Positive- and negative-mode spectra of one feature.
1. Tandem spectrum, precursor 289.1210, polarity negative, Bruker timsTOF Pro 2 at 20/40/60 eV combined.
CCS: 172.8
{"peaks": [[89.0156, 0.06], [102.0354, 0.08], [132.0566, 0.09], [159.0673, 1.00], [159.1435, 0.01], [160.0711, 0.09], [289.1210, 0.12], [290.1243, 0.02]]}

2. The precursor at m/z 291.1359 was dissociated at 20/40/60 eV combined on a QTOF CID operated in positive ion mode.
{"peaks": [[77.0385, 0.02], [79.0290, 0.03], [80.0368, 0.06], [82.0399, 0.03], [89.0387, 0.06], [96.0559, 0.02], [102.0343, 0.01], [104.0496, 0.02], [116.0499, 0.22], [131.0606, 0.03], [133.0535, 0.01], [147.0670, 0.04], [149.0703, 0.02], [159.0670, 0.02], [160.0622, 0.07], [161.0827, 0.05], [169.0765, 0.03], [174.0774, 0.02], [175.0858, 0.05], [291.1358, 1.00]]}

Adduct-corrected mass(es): 290.1283 from 289.1210 as [M-H]-, 290.1286 from 291.1359 as [M+H]+.
What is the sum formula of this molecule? C16H14N6. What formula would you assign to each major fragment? from the [M+H]+ precursor, 175.0858 C8H9N5+, 161.0827 C8H9N4+, 160.0622 C7H6N5+, 116.0499 C8H6N+, 89.0387 C7H5+. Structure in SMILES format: N#Cc1ccc(CNc2ccc3nnc(C4CC4)n3n2)cc1.
